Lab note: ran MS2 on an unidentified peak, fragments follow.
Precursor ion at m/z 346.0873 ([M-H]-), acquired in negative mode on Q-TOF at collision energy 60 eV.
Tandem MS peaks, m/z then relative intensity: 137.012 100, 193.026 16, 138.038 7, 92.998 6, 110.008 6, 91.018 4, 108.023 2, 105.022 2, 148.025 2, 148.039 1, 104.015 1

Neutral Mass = 347.0940
Precursor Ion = C16H16N3O4S-
Fragments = 193.026 C8H5N2O4-; 138.038 C7H8NS-; 137.012 C6H3NO3-; 110.008 C5H4NS-; 91.018 C6H3O-
Formula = C16H17N3O4S
Rdbe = 10
Groups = amide, phenol, nitro, benzene ring, thiazole
Smiles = CN(Cc1nc2c(s1)CCCC2)C(=O)c1ccc(O)c([N+](=O)[O-])c1
